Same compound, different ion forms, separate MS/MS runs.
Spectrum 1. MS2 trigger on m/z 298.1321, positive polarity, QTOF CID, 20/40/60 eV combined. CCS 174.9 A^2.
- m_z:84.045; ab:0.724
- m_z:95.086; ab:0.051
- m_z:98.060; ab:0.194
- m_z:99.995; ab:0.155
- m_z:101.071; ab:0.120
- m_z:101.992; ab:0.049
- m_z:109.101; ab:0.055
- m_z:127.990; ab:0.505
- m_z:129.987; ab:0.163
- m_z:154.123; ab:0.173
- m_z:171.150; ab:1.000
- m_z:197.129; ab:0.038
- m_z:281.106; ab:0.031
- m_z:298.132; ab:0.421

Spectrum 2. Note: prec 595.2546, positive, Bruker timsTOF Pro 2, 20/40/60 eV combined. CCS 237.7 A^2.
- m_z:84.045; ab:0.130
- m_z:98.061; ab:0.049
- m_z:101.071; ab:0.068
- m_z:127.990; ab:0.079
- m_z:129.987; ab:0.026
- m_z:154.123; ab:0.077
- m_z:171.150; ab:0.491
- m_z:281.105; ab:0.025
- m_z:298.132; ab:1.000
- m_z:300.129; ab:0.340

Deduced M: 297.1248 from 298.1321 as [M+H]+; 297.1237 from 595.2546 as [2M+H]+.
1. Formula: C14H20ClN3O2
2. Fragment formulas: from the [M+H]+ precursor, 171.150 C9H19N2O+; 154.123 C9H16NO+; 127.990 C5H3ClNO+; 98.060 C5H8NO+; 84.045 C4H6NO+
3. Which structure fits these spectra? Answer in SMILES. CC(C)(C)C1NC(=O)CCC1NC(=O)c1cc(Cl)c[nH]1
